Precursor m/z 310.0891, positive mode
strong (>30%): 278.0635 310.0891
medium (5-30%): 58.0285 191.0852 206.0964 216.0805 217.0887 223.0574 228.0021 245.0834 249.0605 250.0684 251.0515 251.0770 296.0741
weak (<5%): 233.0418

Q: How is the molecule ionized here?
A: [M+H]+
Q: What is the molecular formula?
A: C18H15NO2S
Q: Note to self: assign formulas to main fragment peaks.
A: 296.0741 C17H14NO2S+, 278.0635 C17H12NOS+, 251.0770 C16H13NS+, 251.0515 C16H11OS+, 250.0684 C16H12NS+, 249.0605 C16H11NS+, 233.0418 C16H9S+
Q: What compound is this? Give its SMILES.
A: c1(C(=O)OC)c(-c2ccc(-c3ccccc3)cc2)csc1N
Q: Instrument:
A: Orbitrap ID-X
Q: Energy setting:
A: NCE 20/30/60 merged
